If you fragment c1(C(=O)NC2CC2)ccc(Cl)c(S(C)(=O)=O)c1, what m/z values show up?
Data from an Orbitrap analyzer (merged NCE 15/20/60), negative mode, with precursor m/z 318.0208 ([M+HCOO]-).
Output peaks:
{"mz": [44.998,63.962,78.986,188.978,272.015], "intensity": [25,4,13,9,100]}
